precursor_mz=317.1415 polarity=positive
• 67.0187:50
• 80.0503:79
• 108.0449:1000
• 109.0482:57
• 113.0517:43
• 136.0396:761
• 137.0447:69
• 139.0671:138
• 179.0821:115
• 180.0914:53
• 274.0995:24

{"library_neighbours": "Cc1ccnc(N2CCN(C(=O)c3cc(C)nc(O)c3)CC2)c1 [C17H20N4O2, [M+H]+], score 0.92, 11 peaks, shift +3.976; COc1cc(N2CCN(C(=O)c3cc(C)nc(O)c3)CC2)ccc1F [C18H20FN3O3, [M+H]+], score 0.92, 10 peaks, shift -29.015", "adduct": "[M+H]+", "formula": "C16H17FN4O2", "fragments": "179.0821 C9H11N2O2+; 139.0671 C7H8FN2+; 136.0396 C7H6NO2+; 113.0517 C5H6FN2+; 108.0449 C6H6NO+", "groups": "amide; pyridine; piperazine; aryl fluoride", "smiles": "Cc1cc(C(=O)N2CCN(c3ncccc3F)CC2)cc(O)n1", "instrument": "Bruker timsTOF Pro 2", "collision_energy": "40 eV", "ccs": "172.7"}
